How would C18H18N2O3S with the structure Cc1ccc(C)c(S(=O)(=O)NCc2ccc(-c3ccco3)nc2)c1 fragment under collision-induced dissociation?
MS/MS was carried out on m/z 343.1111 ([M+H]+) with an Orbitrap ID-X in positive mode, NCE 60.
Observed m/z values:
strong (>30%): 145.0524 [C9H7NO+] 145.0758 [C9H9N2+] 158.0600 [C10H8NO+] 173.0710 [C10H9N2O+]
medium (5-30%): 117.0574 [C8H7N+] 118.0651 [C8H8N+] 174.0788 [C10H10N2O+] 177.0421
